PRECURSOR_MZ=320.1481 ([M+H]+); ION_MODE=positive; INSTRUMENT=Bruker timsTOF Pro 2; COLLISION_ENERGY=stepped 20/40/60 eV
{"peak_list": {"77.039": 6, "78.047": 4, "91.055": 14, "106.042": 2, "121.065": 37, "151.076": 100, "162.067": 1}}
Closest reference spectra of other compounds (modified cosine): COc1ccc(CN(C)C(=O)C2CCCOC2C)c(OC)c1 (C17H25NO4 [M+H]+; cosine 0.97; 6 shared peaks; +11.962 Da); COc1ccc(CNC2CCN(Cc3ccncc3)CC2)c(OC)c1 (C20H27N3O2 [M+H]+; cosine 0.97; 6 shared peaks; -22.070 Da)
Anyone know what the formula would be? C15H20F3NO3
Interpreted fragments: 78.047 C6H6+
How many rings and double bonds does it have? 5
Canonical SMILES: COc1ccc(CN2CCC(O)(C(F)(F)F)CC2)c(OC)c1
